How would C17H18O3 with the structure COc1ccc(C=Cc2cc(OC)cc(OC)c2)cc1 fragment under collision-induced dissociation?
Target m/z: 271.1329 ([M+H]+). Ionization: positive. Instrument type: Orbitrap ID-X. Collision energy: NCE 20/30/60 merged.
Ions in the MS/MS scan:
91.0540 / 25, 103.0539 / 9, 105.0696 / 9, 111.0439 / 9, 121.0646 / 22, 135.0804 / 21, 147.0803 / 47, 153.0699 / 9, 165.0699 / 13, 181.0646 / 17, 182.0730 / 7, 195.0805 / 9, 197.0960 / 8, 213.0913 / 11, 224.0834 / 8, 225.0914 / 11, 239.1071 / 11, 240.1148 / 12, 256.1099 / 9, 271.1333 / 100
